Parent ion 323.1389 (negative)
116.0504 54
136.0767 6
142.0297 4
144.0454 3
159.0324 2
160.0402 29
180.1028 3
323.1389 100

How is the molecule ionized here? [M-H]-. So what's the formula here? C19H20N2O3. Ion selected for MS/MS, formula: C19H19N2O3-. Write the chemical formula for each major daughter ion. 160.0402 C9H6NO2-; 144.0454 C9H6NO-; 142.0297 C9H4NO-; 136.0767 C8H10NO-; 116.0504 C8H6N-. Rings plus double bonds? 11. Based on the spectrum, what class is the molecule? Organoheterocyclic compounds > Indoles and derivatives > Indolecarboxylic acids and derivatives. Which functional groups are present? ester, ketone, tertiary amine, benzene ring, indole, piperidine. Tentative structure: O=C(OC1CC2CC3CC(C1)N2CC3=O)c1c[nH]c2ccccc12. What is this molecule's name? dolasetron. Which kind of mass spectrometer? Orbitrap ID-X. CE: stepped or merged NCE 20/45/60.
